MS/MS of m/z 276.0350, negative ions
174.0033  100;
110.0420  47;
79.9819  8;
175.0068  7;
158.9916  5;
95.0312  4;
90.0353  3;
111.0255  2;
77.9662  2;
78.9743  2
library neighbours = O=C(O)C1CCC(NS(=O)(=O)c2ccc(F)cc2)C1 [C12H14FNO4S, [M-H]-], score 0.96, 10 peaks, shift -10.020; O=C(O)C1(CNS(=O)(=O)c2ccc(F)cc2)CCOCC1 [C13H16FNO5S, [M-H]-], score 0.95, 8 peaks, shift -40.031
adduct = [M-H]-
candidate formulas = C10H12FNO5S (+0.9 ppm), C10H10ClF2N3O2 (-2.5 ppm), C7H13F2NO6S (-3.2 ppm), C9H13FN3O2PS (-9.9 ppm); 41 CHNOPSFCl formulas within 10 ppm
formula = C10H12FNO5S
fragments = 174.0033 C6H5FNO2S-; 158.9916 C6H4FO2S-; 79.9819 H2NO2S-
groups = carboxylic acid, alcohol, sulfonamide, benzene ring, aryl fluoride
name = 3-(4-fluorobenzenesulfonamido)-2-hydroxy-2-methylpropanoic acid
smiles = CC(O)(CNS(=O)(=O)c1ccc(F)cc1)C(=O)O
instrument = Bruker timsTOF Pro 2
collision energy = 40 eV
ccs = 153.7
